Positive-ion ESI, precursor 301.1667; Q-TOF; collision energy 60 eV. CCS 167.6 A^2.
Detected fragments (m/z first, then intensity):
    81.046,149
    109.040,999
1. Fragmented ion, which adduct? [M+H]+
2. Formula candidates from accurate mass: C10H26Cl2N6 (-0.6 ppm), C16H20N4O2 (+2.7 ppm), C16H28OS2 (+4.2 ppm), C8H24N6O4S (+4.8 ppm); 25 CHNOPSFCl formulas within 10 ppm
3. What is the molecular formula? C16H20N4O2
4. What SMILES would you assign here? CN(C)CC1CN(C(=O)c2cn(C)cn2)c2ccccc2O1
